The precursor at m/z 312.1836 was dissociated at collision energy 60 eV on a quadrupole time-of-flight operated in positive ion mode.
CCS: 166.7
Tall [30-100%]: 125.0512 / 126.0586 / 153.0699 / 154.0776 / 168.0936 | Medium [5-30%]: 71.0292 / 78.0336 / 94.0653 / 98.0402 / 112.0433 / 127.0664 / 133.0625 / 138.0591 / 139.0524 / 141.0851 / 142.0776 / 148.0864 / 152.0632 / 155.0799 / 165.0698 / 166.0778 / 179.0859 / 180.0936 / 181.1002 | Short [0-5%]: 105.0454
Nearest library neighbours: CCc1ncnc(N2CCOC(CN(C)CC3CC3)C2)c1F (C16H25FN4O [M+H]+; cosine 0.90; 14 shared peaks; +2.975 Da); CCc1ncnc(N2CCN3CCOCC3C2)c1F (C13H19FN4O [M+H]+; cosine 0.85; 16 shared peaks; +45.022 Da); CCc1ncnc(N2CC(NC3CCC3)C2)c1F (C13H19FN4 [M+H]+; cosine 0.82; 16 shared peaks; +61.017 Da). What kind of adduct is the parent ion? [M+H]+. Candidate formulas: C13H29NO5S (-1.0 ppm), C14H22FN5O2 (+1.8 ppm), C17H29NS2 (+7.0 ppm), C12H21F4N5 (+9.7 ppm); 20 CHNOPSFCl formulas within 10 ppm. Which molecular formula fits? C14H22FN5O2. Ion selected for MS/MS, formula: C14H23FN5O2+. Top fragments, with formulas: 168.0936 C8H11FN3+; 154.0776 C7H9FN3+; 127.0664 C6H8FN2+; 126.0586 C6H7FN2+; 125.0512 C6H6FN2+. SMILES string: c1(N2CCOC(CN(C)CC(N)=O)C2)ncnc(CC)c1F. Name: 2-({[4-(6-ethyl-5-fluoropyrimidin-4-yl)morpholin-2-yl]methyl}(methyl)amino)acetamide.
